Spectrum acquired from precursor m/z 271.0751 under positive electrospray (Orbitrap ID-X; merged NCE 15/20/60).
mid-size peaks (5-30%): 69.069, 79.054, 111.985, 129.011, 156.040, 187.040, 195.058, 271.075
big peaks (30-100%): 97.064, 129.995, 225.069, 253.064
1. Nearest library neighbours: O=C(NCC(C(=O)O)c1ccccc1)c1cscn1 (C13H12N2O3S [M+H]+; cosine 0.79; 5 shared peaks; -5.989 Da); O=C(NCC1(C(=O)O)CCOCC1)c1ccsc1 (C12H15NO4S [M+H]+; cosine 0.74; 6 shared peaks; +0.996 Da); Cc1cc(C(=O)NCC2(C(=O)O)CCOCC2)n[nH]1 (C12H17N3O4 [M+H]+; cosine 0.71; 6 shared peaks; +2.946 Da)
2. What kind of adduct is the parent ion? [M+H]+
3. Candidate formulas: C11H14N2O4S (+1.5 ppm), C14H11ClN4 (+2.2 ppm), C9H16FO6P (+3.6 ppm); 20 CHNOPSFCl formulas within 5 ppm
4. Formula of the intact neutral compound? C11H14N2O4S
5. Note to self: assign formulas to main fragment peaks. 253.064 C11H13N2O3S+, 225.069 C10H13N2O2S+, 97.064 C6H9O+
6. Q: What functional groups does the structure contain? carboxylic acid, amide, thiazole
7. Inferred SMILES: O=C(NCC1(C(=O)O)CCOCC1)c1cscn1
